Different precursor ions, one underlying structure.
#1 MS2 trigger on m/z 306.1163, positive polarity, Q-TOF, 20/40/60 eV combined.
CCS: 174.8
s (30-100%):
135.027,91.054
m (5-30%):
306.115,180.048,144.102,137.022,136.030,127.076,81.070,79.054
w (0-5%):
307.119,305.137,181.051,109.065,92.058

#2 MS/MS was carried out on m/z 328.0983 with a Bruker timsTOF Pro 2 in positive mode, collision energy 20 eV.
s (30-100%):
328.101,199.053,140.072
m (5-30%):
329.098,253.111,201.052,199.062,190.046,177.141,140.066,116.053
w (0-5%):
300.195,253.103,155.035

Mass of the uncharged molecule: 305.1090 from 306.1163 as [M+H]+; 305.1091 from 328.0983 as [M+Na]+.
Formula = C16H19NO3S
Fragments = from the [M+Na]+ precursor, 253.111 C16H15NO2+; 201.052 C10H10NaO3+; 190.046 C8H9NNaO3+; 140.072 C7H10NO2+; 116.053 C5H10NS+
Smiles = O=C(O)C1CCC(NC(=O)C2CSc3ccccc32)CC1
